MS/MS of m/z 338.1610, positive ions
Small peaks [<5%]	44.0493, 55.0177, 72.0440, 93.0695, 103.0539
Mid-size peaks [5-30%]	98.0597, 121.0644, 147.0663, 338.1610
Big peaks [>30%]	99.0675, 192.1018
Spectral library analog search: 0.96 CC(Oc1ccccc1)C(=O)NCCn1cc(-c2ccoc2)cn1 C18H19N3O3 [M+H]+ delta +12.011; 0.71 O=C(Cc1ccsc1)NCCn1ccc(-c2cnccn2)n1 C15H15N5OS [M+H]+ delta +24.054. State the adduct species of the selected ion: [M+H]+. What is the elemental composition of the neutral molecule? C18H19N5O2. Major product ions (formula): 192.1018 C11H14NO2+, 121.0644 C8H9O+, 98.0597 C5H8NO+. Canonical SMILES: c1ccccc1OC(C)C(=O)NCCn1ccnc1-c1cnccn1. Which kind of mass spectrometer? Orbitrap ID-X. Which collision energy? merged NCE 20/30/60.
